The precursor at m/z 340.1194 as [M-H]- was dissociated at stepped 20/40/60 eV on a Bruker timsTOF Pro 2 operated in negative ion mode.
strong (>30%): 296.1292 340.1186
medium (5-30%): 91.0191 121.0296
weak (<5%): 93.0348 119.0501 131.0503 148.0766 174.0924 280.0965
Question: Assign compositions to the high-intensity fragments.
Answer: 296.1292 C18H18NO3-; 148.0766 C9H10NO-; 131.0503 C9H7O-; 121.0296 C7H5O2-; 91.0191 C6H3O-
Question: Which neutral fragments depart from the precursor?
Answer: CO2 (carbon dioxide) to 296.1292
Question: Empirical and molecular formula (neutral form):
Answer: C19H19NO5
Question: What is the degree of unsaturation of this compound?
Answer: 11
Question: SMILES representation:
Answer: c1ccc(C(=O)O)c(CCC(=O)NC(C)c2ccc3c(c2)OCO3)c1
Question: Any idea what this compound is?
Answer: 2-(2-{[1-(1,3-dioxaindan-5-yl)ethyl]carbamoyl}ethyl)benzoic acid
